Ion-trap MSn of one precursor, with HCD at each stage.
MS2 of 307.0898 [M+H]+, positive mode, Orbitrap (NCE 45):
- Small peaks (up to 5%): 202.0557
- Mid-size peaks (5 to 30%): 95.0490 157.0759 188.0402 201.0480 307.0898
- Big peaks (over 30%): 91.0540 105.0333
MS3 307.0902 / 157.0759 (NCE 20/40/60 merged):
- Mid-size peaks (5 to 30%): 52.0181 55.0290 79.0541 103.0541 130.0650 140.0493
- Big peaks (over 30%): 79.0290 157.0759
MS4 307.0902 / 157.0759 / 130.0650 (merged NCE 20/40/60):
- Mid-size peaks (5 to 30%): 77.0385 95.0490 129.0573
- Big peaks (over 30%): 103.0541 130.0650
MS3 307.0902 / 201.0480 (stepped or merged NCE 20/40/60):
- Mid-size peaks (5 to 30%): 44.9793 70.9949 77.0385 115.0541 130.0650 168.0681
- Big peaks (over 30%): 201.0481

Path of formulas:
C18H15N2OS+, minus C8H6OS gives C10H9N2+, minus CHN gives C9H8N+
C18H15N2OS+, minus C7H6O gives C11H9N2S+
{"formula": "C18H14N2OS", "smiles": "c1(-c2ccccc2)ccc(SCC(=O)c2ccccc2)nn1"}
